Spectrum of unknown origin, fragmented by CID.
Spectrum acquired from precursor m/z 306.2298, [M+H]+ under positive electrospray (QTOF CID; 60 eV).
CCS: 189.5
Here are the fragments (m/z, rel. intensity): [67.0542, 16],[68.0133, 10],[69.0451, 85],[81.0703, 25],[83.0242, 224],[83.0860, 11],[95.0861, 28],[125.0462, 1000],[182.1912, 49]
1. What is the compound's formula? C16H27N5O
2. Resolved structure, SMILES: Cn1nncc1NC(=O)N1CCC(CC2CCCCC2)CC1
